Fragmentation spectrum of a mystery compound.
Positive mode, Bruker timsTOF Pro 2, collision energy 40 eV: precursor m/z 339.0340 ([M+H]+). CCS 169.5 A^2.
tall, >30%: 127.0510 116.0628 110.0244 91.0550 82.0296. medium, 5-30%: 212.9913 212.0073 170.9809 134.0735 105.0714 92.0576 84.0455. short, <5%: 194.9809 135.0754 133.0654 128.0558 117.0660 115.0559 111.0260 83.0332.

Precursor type [M+H]+; M(neutral) = 339.0340 - 1.0073 = 338.0267 Da.
Elemental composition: C14H15BrN2O3, +0.4 ppm, RDBE 8.
Peak-by-peak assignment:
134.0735 C9H10O+, loss of C5H6BrN2O2
127.0510 C5H7N2O2+, loss of C9H9BrO
116.0628 C9H8+, loss of C5H8BrN2O3
110.0244 C5H4NO2+, loss of C9H12BrNO
82.0296 C4H4NO+, loss of C10H12BrNO2
Proposed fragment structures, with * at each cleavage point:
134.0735 *c1cccc(C(*)(C)CO)c1
127.0510 *NC(=O)c1conc1C
110.0244 *C(=O)c1conc1C
82.0296 *c1conc1C
Final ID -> Cc1nocc1C(=O)NC(C)(CO)c1cccc(Br)c1 | C14H15BrN2O3
